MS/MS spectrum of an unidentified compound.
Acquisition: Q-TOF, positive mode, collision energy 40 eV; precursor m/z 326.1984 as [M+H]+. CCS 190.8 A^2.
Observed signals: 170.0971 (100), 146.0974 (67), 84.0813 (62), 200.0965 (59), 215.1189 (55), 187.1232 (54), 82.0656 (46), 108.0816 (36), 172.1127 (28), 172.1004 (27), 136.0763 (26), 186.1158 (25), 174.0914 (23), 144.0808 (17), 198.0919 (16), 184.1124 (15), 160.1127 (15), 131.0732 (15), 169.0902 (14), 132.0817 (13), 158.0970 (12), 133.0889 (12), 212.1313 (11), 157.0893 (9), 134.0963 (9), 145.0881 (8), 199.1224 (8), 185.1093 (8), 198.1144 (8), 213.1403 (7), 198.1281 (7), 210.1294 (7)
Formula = C18H23N5O
Smiles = Cc1cccc2c1CCN2C(=O)c1nnn(C2CCNCC2)c1C
